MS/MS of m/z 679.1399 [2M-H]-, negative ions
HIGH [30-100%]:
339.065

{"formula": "C17H13ClN4O2", "instrument": "Bruker timsTOF Pro 2", "collision_energy": "20 eV", "ccs": "243.1"}
